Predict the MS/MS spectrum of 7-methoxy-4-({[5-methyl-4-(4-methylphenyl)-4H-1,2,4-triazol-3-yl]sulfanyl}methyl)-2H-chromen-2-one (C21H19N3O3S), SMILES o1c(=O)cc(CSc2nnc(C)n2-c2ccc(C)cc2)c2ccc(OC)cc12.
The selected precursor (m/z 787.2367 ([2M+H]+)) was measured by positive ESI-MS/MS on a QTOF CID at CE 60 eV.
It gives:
BIG PEAKS (> 30 %): 394.1220 [C21H20N3O3S+]
MID-SIZE PEAKS (5–30 %): 174.1027 [C10H12N3+] 204.0596 [C10H10N3S+]
SMALL PEAKS (≤ 5 %): 186.1027
Collision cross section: 273.8
